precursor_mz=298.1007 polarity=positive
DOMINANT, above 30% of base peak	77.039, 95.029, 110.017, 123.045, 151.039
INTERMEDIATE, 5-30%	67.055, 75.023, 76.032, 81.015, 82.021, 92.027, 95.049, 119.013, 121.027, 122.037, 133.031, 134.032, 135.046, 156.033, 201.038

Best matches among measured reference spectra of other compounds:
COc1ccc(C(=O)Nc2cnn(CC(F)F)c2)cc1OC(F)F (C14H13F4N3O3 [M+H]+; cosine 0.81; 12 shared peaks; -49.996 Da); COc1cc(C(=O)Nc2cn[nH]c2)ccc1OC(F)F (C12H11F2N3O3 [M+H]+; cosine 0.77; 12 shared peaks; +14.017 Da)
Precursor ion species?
[M+H]+
Mass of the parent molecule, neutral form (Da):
297.0925
Candidate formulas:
C13H13F2N3O3 (+3.1 ppm), C9H12FN9S (+4.7 ppm), C17H16NO2P (+5.2 ppm); 36 CHNOPSFCl formulas within 10 ppm
Formula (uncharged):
C13H13F2N3O3
Formula, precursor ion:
C13H14F2N3O3+
Index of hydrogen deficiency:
8
Structure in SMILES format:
COc1ccc(C(=O)Nc2cnn(C)c2)cc1OC(F)F
Which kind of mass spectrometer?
Bruker timsTOF Pro 2
Which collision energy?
60 eV
Collision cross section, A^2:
173.5
